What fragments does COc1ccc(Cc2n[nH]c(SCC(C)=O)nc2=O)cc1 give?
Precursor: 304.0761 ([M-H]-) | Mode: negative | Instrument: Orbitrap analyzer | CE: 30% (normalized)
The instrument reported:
[262.0645,100] = C12H12N3O2S-|[261.0567,41]|[304.0751,33] = C14H14N3O3S-|[191.0816,30]|[41.9980,11] = CNO-|[70.9829,9]|[114.0014,7]|[201.0659,6] = C11H9N2O2-
